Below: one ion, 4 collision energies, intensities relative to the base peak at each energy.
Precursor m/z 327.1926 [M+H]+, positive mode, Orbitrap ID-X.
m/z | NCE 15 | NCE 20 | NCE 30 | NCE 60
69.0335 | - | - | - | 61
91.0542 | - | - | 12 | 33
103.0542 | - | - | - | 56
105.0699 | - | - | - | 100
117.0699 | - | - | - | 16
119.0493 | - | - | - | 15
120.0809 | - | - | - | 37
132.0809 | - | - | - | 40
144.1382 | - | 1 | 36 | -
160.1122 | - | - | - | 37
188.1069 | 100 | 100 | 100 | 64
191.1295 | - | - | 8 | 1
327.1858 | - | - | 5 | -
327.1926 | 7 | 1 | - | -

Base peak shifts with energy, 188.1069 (C12H14NO+) first, then 105.0699 (C8H9+) at the top of the ramp.
Question: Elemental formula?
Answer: C17H22N6O
Question: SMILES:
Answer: CN(c1nnnn1Cc1ccc(CN2CCCC2=O)cc1)C1CC1
